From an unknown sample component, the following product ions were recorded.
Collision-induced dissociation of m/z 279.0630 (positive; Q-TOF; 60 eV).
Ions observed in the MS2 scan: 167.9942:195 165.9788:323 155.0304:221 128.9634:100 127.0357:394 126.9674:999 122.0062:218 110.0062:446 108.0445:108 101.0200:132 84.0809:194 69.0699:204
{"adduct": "[M+H]+", "formula": "C13H14N2OS2", "name": "1-[2-(thiophen-2-yl)-1,3-thiazole-5-carbonyl]piperidine", "smiles": "O=C(c1cnc(-c2cccs2)s1)N1CCCCC1"}
